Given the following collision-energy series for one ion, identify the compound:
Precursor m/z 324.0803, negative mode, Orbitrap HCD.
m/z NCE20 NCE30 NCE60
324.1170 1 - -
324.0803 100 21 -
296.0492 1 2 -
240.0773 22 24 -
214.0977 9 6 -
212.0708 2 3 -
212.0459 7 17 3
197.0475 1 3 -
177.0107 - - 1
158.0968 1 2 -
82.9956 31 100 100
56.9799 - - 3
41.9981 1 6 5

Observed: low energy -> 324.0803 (C17H14N3O2S-) base peak; high energy -> 82.9956 (C4H3S-) base peak.
{"adduct": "[M-H]-", "fragments": "240.0773 C13H10N3O2-, 212.0459 C11H6N3O2-, 82.9956 C4H3S-", "formula": "C17H15N3O2S", "smiles": "CCOc1ccc(-c2cccc(NC(=O)c3cccs3)c2)nn1"}
